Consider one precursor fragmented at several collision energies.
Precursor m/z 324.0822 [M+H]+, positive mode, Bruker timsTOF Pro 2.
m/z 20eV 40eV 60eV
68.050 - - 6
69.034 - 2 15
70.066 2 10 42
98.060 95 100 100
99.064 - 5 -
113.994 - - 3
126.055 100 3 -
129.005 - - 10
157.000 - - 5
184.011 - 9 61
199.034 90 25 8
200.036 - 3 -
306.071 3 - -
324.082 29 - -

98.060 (C5H8NO+) becomes the base peak at high energy, while 126.055 (C6H8NO2+) holds that role at low energy.
Formula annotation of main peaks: 199.034 C8H8FN2OS+, 184.011 C7H5FN2OS+, 126.055 C6H8NO2+, 98.060 C5H8NO+, 70.066 C4H8N+, 69.034 C4H5O+
MolecularFormula: C14H14FN3O3S
Give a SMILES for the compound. COc1cc(F)cc2sc(NC(=O)CN3CCCC3=O)nc12
